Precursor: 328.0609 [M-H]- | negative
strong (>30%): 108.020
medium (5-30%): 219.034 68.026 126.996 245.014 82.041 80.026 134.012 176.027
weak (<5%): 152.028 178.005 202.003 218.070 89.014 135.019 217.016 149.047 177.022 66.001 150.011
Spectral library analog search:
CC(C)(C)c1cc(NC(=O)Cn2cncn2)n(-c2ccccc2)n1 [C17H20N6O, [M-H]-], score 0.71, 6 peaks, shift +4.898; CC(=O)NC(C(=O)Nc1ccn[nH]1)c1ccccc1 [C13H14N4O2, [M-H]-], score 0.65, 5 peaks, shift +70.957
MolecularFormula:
C15H12ClN5O2
Main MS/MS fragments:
245.014 C12H6ClN2O2-, 219.034 C11H8ClN2O-, 176.027 C10H7ClN-, 126.996 C6H4ClO-, 108.020 C4H2N3O-, 82.041 C3H4N3-, 80.026 C3H2N3-, 68.026 C2H2N3-
Proposed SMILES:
O=C(Cn1cncn1)Nc1ccnc(Oc2ccccc2Cl)c1
Which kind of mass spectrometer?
Bruker timsTOF Pro 2
CE:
40 eV
Collision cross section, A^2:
179.8
